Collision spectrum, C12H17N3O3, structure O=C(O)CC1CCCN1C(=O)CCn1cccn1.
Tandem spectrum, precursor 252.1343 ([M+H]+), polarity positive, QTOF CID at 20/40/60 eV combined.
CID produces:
69.045:12[C3H5N2+] 70.065:91[C4H8N+] 114.056:12[C5H8NO2+] 123.056:100[C6H7N2O+] 124.077:78[C7H10NO+] 130.087:7[C6H12NO2+] 166.087:94[C9H12NO2+] 184.097:78[C9H14NO3+] 252.135:17[C12H18N3O3+]
